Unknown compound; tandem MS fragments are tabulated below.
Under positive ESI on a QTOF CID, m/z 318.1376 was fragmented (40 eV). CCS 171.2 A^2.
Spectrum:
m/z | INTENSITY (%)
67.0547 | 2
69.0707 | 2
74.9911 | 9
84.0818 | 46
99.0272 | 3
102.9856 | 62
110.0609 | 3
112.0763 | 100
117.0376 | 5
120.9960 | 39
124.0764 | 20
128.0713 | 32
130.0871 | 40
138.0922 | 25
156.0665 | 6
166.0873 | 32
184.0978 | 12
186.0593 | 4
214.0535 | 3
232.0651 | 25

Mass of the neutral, [M+H]+ basis: 318.1376 - 1.0073 = 317.1303 Da
41 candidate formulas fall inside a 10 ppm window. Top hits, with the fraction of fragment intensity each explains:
C14H23NO5S +2.0 ppm, 87%
C8H24N5O4PS +5.2 ppm, 73%
C12H20FN5O2S -5.8 ppm, 70%
C13H24N3O2PS -7.4 ppm, 78%
Fragment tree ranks C14H23NO5S first (+2.0 ppm, RDBE 4).
MS2 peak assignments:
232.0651 C9H14NO4S+, loss of C5H10O
166.0873 C9H12NO2+, loss of C5H12O3S
138.0922 C8H12NO+, loss of C6H12O4S
130.0871 C6H12NO2+, loss of C8H12O3S
128.0713 C6H10NO2+, loss of C8H14O3S
120.9960 C3H5O3S+, loss of C11H19NO2
112.0763 C6H10NO+, loss of C8H14O4S
102.9856 C3H3O2S+, loss of C11H21NO3
84.0818 C5H10N+, loss of C9H14O5S; tetrahydropyridinium (piperidine type)
Cleaved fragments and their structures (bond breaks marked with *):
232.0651 *C(=O)C1CCCN(C(=O)CCS(*)(=O)=O)C1
166.0873 *CCC(=O)N1CCCC(C(*)=O)C1
138.0922 *CCC(=O)N1CCCC(*)C1
130.0871 *N1CCCC(C(=O)O)C1
Assigned: 1-[3-(cyclopentanesulfonyl)propanoyl]piperidine-3-carboxylic acid / C14H23NO5S / O=C(O)C1CCCN(C(=O)CCS(=O)(=O)C2CCCC2)C1
